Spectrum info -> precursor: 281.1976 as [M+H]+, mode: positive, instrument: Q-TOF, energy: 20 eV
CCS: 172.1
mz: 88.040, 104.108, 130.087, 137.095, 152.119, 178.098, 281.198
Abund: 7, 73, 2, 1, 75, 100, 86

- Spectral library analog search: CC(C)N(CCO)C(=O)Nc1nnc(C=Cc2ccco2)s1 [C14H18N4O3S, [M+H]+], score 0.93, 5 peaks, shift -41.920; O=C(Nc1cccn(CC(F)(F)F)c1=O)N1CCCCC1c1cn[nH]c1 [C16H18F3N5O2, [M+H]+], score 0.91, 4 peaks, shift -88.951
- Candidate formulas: C14H24N4O2 (+1.4 ppm), C13H29ClN2O2 (-5.1 ppm), C13H28O6 (+6.2 ppm); 6 CHNOPSFCl formulas within 10 ppm
- Empirical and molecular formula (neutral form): C14H24N4O2
- Main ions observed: 178.098 C9H12N3O+, 152.119 C8H14N3+, 104.108 C5H14NO+
- Precursor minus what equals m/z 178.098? C5H13NO
- Can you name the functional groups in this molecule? alcohol, urea
- Output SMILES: CC(C)N(CCO)C(=O)Nc1ccc(C(C)(C)C)nn1
